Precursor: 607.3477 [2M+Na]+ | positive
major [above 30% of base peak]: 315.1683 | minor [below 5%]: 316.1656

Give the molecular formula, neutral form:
C16H24N2O3
Instrument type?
Bruker timsTOF Pro 2
Collision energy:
40 eV
Collision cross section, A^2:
252.7
